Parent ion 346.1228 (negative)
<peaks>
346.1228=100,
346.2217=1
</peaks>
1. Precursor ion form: [M-H]-
2. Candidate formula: C17H21N3O3S
3. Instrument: Orbitrap ID-X
4. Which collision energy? NCE 20%
